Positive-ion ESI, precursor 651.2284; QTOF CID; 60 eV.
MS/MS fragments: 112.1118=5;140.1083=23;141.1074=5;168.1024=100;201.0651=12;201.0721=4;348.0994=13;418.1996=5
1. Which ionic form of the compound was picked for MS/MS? [2M+H]+
2. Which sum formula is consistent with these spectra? C14H19N3O4S
3. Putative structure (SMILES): O=C(O)Cc1csc(NC(=O)CN2CCCCCCC2=O)n1
